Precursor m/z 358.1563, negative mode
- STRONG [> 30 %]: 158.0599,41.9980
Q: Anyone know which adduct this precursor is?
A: [M-H]-
Q: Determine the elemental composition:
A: C22H21N3O2
Q: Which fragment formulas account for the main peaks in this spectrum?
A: 41.9980 CNO-
Q: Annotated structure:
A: CC(C)n1ccc2c(NC(=O)c3cn(C)c(=O)c4ccccc34)cccc21
Q: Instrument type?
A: Orbitrap ID-X
Q: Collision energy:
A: 30% (normalized)
